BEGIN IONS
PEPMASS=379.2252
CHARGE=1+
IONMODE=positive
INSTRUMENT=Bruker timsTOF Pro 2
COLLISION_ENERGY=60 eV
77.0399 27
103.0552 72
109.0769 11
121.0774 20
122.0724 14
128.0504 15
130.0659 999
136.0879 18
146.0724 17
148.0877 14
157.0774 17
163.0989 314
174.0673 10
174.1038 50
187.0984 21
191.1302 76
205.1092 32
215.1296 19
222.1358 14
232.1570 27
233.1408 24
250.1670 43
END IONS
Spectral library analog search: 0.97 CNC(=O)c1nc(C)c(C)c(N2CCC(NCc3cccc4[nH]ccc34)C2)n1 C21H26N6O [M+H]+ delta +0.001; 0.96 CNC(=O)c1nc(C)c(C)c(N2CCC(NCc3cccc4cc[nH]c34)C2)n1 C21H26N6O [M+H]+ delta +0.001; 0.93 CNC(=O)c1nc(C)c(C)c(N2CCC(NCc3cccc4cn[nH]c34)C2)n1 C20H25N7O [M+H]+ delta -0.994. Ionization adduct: [M+H]+. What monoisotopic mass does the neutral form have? 378.2168. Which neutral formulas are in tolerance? C10H29ClF2N10O (-0.8 ppm), C19H35ClO5 (+1.6 ppm), C21H26N6O (+2.9 ppm), C20H33F3OS (-6.6 ppm), C18H32F2N2O2S (+7.1 ppm); 44 CHNOPSFCl formulas within 10 ppm. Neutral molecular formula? C21H26N6O. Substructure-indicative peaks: 77.0399 = phenyl. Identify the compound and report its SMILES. CNC(=O)c1nc(C)c(C)c(N2CCC(NCc3ccc4[nH]ccc4c3)C2)n1. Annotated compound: 4-[(3R)-3-{[(1H-indol-5-yl)methyl]amino}pyrrolidin-1-yl]-N,5,6-trimethylpyrimidine-2-carboxamide.
